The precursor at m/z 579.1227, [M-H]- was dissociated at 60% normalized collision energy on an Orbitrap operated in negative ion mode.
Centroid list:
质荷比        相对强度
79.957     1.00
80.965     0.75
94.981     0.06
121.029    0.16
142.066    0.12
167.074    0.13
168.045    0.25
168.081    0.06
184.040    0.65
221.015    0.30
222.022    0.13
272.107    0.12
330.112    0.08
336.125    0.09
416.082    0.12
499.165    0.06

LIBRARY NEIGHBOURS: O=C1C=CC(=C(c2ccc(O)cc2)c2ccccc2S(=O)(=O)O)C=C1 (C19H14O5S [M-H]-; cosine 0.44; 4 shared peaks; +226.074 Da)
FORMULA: C32H24N2O7S
FRAGMENTS: 272.107 C19H14NO-, 222.022 C10H8NO3S-, 221.015 C10H7NO3S-, 168.045 C11H6NO-, 142.066 C10H8N-, 121.029 C7H5O2-, 80.965 HO3S-, 79.957 O3S-
GROUPS: ester; amide; methoxy; sulfonic acid; benzene ring
SMILES: COC(=O)c1ccc(C(=O)Nc2ccc(-c3ccc(C(=O)Nc4cccc5cccc(S(=O)(=O)O)c45)cc3)cc2)cc1
NAME: DRI-C21045
